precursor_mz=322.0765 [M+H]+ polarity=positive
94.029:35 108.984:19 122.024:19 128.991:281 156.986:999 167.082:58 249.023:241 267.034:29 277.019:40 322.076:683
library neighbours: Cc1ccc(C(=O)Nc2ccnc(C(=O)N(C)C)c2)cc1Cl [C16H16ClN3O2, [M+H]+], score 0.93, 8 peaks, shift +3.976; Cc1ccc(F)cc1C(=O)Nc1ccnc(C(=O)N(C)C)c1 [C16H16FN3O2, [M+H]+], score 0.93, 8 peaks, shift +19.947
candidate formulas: C15H13ClFN3O2 (+3.7 ppm), C8H15F4N5S2 (-4.0 ppm), C8H10ClF2N9O (+8.5 ppm), C20H13ClFN (-8.8 ppm), C8H18ClF2N5S2 (+10.0 ppm); 70 CHNOPSFCl formulas within 10 ppm
formula: C15H13ClFN3O2
fragments: 277.019 C13H7ClFN2O2+, 249.023 C12H7ClFN2O+, 156.986 C7H3ClFO+, 128.991 C6H3ClF+
smiles: CN(C)C(=O)c1cc(NC(=O)c2cc(F)cc(Cl)c2)ccn1
name: 4-(3-chloro-5-fluorobenzamido)-N,N-dimethylpyridine-2-carboxamide
instrument: Bruker timsTOF Pro 2
collision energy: 20/40/60 eV combined
